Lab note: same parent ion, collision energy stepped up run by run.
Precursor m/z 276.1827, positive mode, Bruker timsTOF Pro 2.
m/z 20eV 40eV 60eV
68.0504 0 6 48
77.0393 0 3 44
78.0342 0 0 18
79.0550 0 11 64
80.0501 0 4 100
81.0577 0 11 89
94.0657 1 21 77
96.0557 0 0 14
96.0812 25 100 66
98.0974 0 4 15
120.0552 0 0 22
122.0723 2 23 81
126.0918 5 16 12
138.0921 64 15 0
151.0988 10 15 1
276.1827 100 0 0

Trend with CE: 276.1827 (C14H22N5O+) dominant early, 80.0501 (C5H6N+) dominant late.
Precursor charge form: [M+H]+
Exercise: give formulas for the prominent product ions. 151.0988 C7H11N4+; 138.0921 C8H12NO+; 126.0918 C7H12NO+; 122.0723 C6H8N3+; 120.0552 C6H6N3+; 98.0974 C6H12N+; 96.0812 C6H10N+; 96.0557 C4H6N3+
Which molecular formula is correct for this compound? C14H21N5O
Identify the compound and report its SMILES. c1nc(CNC2CCc3ncnn3C2)oc1C(C)(C)C
